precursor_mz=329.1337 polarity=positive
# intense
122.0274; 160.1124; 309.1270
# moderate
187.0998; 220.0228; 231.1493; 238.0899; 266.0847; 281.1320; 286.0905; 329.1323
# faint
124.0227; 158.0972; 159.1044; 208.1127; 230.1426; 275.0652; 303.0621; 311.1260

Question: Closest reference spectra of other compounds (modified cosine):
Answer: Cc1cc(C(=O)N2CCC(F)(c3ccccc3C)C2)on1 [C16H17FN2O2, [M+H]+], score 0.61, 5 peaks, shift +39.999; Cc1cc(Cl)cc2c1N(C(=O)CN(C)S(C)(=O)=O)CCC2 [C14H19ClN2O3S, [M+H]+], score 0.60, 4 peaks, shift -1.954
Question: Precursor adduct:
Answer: [M+H]+
Question: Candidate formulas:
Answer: C15H21FN2O3S (+2.2 ppm), C13H23F2O5P (+4.0 ppm), C15H18F2N2O4 (+9.0 ppm), C12H17FN6O4 (-9.5 ppm); 58 CHNOPSFCl formulas within 10 ppm
Question: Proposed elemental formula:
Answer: C15H21FN2O3S
Question: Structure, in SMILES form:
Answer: Cc1ccccc1C1(F)CCN(C(=O)CN(C)S(C)(=O)=O)C1
Question: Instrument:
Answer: Bruker timsTOF Pro 2
Question: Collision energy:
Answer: 20 eV
Question: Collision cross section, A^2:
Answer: 175.1
